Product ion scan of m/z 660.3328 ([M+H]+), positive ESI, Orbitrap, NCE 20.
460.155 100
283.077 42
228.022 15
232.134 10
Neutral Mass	659.3257
Formula	C36H51Cl2N3O4
Fragments	460.155 C24H28Cl2N3O2+; 283.077 C14H17Cl2N2+; 232.134 C14H18NO2+
Smiles	C(=O)(CCCCCCCCCCC)OCN1C(=O)CCc2ccc(OCCCCN3CCN(c4cccc(Cl)c4Cl)CC3)cc21
Name	Aripiprazole lauroxil
